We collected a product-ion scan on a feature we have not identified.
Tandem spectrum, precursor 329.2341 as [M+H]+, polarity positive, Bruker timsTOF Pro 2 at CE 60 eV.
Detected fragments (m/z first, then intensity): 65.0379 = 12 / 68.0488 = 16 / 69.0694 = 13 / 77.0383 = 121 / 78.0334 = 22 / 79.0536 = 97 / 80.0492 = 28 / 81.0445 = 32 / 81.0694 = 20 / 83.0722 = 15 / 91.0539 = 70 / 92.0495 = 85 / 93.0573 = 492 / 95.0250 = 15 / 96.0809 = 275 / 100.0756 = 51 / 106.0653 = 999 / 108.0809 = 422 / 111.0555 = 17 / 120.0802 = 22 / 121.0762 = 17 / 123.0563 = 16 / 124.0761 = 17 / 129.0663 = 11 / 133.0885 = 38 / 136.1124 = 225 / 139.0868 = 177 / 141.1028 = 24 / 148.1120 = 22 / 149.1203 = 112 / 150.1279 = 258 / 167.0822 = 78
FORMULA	C19H28N4O
SMILES	CC(C)Cc1ccc(CNCC2CCCOC2c2cn[nH]c2)cn1
NAME	rac-{[6-(2-methylpropyl)pyridin-3-yl]methyl}({[(2R,3S)-2-(1H-pyrazol-4-yl)oxan-3-yl]methyl})amine
